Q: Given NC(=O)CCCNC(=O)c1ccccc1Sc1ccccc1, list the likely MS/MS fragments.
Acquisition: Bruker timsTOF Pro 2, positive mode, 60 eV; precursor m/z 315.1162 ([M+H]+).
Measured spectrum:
- small (≤ 5 %): 183.027
- medium (5–30 %): 152.063	213.038
- large (> 30 %): 184.035
